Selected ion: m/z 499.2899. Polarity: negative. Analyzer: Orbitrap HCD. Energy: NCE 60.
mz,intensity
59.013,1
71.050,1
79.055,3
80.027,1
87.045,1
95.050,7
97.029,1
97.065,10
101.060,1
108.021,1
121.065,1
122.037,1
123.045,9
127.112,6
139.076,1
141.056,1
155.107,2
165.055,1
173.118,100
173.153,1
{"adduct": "[M-H]-", "formula": "C26H44O9", "fragments": "173.118 C9H17O3-; 127.112 C8H15O-; 123.045 C7H7O2-; 97.065 C6H9O-; 95.050 C6H7O-", "rdbe": "5", "class": "Fatty acids and conjugates", "np_class": "Polyketides > Linear polyketides", "smiles": "CC(=CC(=O)OCCCCCCCCC(=O)O)CC1OCC(CC2OC2C(C)C(C)O)C(O)C1O", "name": "Mupirocin", "main_family": "Pseudomonadaceae"}
